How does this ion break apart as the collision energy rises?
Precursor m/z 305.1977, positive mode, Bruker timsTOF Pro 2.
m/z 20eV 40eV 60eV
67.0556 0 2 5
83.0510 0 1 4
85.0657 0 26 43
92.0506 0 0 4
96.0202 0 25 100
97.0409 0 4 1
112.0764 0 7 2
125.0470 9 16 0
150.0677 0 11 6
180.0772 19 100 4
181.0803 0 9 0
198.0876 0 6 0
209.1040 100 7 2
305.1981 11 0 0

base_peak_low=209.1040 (C9H13N4O2+); base_peak_high=96.0202 (C3H2N3O+)
Ion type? [M+H]+. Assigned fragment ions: 209.1040 C9H13N4O2+, 180.0772 C8H10N3O2+, 150.0677 C7H8N3O+, 125.0470 C4H5N4O+, 96.0202 C3H2N3O+, 85.0657 C5H9O+. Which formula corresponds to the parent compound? C16H24N4O2. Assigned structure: CC1(C)CN(C(=O)c2cn(C3CCOCC3)nn2)C1C1CC1.
